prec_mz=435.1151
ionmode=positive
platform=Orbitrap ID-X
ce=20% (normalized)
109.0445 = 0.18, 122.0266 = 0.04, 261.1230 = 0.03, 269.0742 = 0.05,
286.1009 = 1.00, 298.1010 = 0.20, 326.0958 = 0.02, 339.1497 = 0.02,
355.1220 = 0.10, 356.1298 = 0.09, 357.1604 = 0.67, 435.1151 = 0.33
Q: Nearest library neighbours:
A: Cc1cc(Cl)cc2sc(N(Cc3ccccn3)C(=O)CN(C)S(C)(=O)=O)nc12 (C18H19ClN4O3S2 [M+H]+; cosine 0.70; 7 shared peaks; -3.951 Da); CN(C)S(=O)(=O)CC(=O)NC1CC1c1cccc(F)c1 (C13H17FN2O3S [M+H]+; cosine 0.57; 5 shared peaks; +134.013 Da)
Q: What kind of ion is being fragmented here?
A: [M+H]+
Q: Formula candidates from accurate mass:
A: C19H22N4O4S2 (-1.0 ppm), C20H20F5O3P (+1.8 ppm), C22H21F2O5P (-3.8 ppm); 147 CHNOPSFCl formulas within 5 ppm
Q: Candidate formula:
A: C19H22N4O4S2
Q: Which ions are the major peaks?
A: 355.1220 C18H19N4O2S+, 298.1010 C16H16N3OS+, 286.1009 C15H16N3OS+
Q: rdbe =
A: 11
Q: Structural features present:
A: amide, sulfonamide, benzene ring, pyridine, thiazole
Q: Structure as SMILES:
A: CCOc1cccc2sc(N(Cc3ccccn3)C(=O)CN(C)S(C)(=O)=O)nc12
